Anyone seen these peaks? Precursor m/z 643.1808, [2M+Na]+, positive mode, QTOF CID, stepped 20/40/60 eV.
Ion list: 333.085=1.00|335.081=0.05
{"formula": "C15H16F2N2OS"}
